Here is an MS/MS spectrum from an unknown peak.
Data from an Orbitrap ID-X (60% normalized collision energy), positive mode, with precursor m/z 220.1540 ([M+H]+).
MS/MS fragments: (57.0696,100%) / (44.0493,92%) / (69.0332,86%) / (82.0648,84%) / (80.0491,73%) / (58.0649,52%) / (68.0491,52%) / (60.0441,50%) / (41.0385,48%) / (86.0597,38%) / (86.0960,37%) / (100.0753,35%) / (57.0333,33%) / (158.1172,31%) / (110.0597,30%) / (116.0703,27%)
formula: C10H21NO4
name: Miglustat
smiles: CCCCN1CC(O)C(O)C(O)C1CO
